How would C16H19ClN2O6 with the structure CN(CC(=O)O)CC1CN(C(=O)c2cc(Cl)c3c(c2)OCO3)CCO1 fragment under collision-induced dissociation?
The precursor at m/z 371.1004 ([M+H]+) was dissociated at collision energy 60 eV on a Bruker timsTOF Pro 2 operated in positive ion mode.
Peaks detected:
strong (>30%): 182.9850 [C8H4ClO3+] 154.9904 [C7H4ClO2+] 99.0007 [C5H4Cl+]
weak (<5%): 72.9854
Ion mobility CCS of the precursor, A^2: 183.4
